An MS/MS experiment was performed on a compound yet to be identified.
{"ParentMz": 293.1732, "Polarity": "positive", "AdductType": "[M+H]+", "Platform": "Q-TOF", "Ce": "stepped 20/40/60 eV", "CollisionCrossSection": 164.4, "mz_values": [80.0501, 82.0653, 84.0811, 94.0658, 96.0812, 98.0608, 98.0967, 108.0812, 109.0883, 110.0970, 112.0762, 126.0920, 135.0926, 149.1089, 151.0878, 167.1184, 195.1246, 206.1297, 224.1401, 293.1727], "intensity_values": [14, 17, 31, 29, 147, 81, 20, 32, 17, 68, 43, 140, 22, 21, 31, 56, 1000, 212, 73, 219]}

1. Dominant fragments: 206.1297 C11H16N3O+; 195.1246 C9H15N4O+; 126.0920 C7H12NO+; 98.0608 C5H8NO+; 96.0812 C6H10N+
2. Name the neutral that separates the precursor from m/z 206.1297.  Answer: C2H5N3O
3. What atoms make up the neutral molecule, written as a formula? C13H20N6O2
4. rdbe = 7
5. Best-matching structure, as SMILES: CCc1nc(CN2CCCC(O)(Cn3ccnn3)C2)no1
